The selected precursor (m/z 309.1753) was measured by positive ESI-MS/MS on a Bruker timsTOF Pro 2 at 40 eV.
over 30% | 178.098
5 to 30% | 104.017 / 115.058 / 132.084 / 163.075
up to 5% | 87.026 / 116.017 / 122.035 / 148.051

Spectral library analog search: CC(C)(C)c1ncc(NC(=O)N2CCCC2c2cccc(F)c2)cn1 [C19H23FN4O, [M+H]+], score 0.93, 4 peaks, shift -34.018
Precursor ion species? [M+H]+
Formula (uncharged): C15H24N4OS
Which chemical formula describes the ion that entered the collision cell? C15H25N4OS+
Which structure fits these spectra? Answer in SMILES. CC1CCSCCN1C(=O)Nc1ccc(C(C)(C)C)nn1
